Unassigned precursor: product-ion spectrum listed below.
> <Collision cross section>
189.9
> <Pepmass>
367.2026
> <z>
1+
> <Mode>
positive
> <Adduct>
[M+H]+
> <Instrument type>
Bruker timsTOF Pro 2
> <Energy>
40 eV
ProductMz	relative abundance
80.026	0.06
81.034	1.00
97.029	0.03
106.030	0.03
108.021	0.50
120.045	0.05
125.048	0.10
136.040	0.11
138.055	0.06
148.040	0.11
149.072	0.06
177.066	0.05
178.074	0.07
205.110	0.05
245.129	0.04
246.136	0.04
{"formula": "C22H26N2O3", "smiles": "c1cc(C)cc(C)c1OCc1ccc(C(=O)N(CCC#N)CC2CCC2)o1", "name": "N-(2-cyanoethyl)-N-(cyclobutylmethyl)-5-[(2,4-dimethylphenoxy)methyl]furan-2-carboxamide"}
